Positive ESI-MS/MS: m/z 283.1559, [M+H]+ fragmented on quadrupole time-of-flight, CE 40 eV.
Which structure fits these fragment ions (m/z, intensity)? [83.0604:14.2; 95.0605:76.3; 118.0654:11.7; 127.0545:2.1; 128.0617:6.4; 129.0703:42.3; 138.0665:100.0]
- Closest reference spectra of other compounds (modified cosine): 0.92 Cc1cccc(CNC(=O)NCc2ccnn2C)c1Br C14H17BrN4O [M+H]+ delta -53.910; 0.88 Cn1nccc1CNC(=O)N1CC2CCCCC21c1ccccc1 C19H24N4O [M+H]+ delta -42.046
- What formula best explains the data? C16H18N4O
- Peak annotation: 138.0665 C6H8N3O+; 129.0703 C10H9+; 118.0654 C8H8N+; 95.0605 C5H7N2+; 83.0604 C4H7N2+
- Identify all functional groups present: urea; benzene ring; pyrrolidine; pyrazole
- Assigned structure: C1CC2c3ccccc3C1N2C(=O)NCc1cnn(C)c1
